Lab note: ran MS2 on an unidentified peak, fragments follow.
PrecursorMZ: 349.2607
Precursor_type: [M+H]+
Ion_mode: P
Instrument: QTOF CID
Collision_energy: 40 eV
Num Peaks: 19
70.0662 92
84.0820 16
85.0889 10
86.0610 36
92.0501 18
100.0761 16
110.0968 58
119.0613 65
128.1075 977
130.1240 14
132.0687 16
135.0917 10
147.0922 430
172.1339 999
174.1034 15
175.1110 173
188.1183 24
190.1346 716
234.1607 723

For [M+H]+ the neutral molecule weighs 349.2607 - 1.0073 = 348.2534.
Formula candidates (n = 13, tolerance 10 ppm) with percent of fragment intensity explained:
C16H33FN4O3 -0.7 ppm, 50%
C17H37N2O3P -2.2 ppm, 83%
C19H32N4O2 +2.6 ppm, 100%
C18H37ClN2O2 -2.7 ppm, 82%
C12H29FN10O +7.0 ppm, 71%
Preferred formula C19H32N4O2 -- +2.6 ppm, RDBE 6, strongest fragment support.
Fragment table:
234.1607 C13H20N3O+, loss of C6H13NO
190.1346 C11H16N3+, loss of C8H17NO2
172.1339 C9H18NO2+, loss of C10H15N3
147.0922 C9H11N2+, loss of C10H22N2O2
128.1075 C7H14NO+, loss of C12H19N3O
119.0613 C7H7N2+, loss of C12H26N2O2
110.0968 C7H12N+, loss of C12H21N3O2
86.0610 C4H8NO+, loss of C15H25N3O
70.0662 C4H8N+, loss of C15H25N3O2
Observed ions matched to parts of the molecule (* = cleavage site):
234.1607 *CC(O)CN1CCN(c2cnccc2C)CC1
190.1346 *CN1CCN(c2cnccc2C)CC1
172.1339 *CC(O)CN1CC(C)OC(C)C1
128.1075 *CN1CC(C)OC(C)C1
On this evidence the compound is 1-[(2R,6S)-2,6-dimethylmorpholin-4-yl]-3-[4-(4-methylpyridin-3-yl)piperazin-1-yl]propan-2-ol (C19H32N4O2), SMILES Cc1ccncc1N1CCN(CC(O)CN2CC(C)OC(C)C2)CC1.
